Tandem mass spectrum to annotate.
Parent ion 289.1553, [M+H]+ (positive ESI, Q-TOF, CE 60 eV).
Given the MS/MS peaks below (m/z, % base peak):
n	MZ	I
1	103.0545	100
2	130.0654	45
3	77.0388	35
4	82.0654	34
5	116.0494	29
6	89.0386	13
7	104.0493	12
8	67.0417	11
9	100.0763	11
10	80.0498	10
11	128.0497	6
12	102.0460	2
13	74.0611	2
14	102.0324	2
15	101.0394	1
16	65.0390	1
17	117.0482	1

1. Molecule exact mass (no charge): 288.1474
2. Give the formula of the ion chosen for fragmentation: C16H21N2O3+
3. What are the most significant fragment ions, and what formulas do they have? 130.0654 C9H8N+, 116.0494 C8H6N+, 104.0493 C7H6N+, 103.0545 C8H7+, 89.0386 C7H5+, 82.0654 C5H8N+, 77.0388 C6H5+, 67.0417 C4H5N+
4. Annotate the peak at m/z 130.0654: C9H8N+
5. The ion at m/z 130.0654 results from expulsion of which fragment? C7H13NO3
6. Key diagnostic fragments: 77.0388 = phenyl
7. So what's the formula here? C16H20N2O3
8. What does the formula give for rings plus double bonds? 8
9. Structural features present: amide; alcohol; methoxy; nitrile; benzene ring; pyrrolidine
10. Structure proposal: COC1CC(CO)N(C(=O)CCc2ccc(C#N)cc2)C1
